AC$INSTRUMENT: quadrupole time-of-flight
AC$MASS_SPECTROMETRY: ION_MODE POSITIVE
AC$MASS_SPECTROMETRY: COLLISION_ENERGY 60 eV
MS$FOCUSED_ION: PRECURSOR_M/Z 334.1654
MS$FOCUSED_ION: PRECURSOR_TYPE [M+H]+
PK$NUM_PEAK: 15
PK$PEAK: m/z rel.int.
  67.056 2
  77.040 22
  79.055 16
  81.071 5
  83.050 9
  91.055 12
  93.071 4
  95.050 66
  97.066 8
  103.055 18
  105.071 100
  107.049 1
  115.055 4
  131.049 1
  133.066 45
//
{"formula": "C18H23NO5", "smiles": "O=C(NCC(C(=O)O)C1CCOCC1)C1COc2ccccc2C1", "name": "3-[(3,4-dihydro-2H-1-benzopyran-3-yl)formamido]-2-(oxan-4-yl)propanoic acid"}
